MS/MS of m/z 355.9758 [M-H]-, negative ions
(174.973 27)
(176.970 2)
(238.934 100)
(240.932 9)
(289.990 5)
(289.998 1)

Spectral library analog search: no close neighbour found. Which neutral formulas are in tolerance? C11H13Cl2NO6S (-2.8 ppm), C16H2F3N3O2S (+3.1 ppm), C18H9ClFNS2 (-5.1 ppm), C12H9Cl2N5O2S (-6.5 ppm), C9H7F3N3O5PS (+9.7 ppm); 117 CHNOPSFCl formulas within 10 ppm. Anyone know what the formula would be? C11H13Cl2NO6S. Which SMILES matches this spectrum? COC(=O)C(CO)NS(=O)(=O)c1ccc(OC)c(Cl)c1Cl. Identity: methyl (2S)-2-(2,3-dichloro-4-methoxybenzenesulfonamido)-3-hydroxypropanoate. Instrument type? Bruker timsTOF Pro 2. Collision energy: 20 eV. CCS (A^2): 169.6.
